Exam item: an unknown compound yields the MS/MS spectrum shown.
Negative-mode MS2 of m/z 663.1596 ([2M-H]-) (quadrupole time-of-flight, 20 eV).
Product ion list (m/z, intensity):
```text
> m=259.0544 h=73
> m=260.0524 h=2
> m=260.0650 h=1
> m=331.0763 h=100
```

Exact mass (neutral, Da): 332.0831
Precursor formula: C32H31N4O8S2-
Major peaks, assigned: 259.0544 C13H11N2O2S-
Annotation, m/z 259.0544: C13H11N2O2S-
From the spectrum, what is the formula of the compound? C16H16N2O4S
Index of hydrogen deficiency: 10
Predicted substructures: carboxylic acid, amide, benzene ring, thiazole
SMILES: CNC(=O)c1cnc(C=Cc2cccc(OCCC(=O)O)c2)s1
